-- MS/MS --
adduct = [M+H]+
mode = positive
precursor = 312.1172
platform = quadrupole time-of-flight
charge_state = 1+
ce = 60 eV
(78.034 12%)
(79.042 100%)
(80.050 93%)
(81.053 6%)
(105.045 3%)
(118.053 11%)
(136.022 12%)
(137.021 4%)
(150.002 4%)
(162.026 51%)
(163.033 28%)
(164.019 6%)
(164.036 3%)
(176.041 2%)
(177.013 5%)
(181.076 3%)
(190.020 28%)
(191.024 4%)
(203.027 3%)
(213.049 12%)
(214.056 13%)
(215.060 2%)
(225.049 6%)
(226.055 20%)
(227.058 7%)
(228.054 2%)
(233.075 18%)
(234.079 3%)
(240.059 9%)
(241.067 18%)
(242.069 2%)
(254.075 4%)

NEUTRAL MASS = 311.1092
CANDIDATE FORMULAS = C17H17N3OS (+2.2 ppm), C15H22NO2PS (-3.1 ppm), C12H23FNO3PS (-6.8 ppm), C8H16F2N7O2P (+9.0 ppm); 41 CHNOPSFCl formulas within 10 ppm
FORMULA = C17H17N3OS
FRAGMENTS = 233.075 C12H13N2OS+; 214.056 C12H10N2S+; 190.020 C9H6N2OS+; 163.033 C8H7N2S+; 162.026 C8H6N2S+; 80.050 C5H6N+; 79.042 C5H5N+; 78.034 C5H4N+
RDBE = 11
SMILES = CCCCc1ccc2nc(NC(=O)c3ccncc3)sc2c1
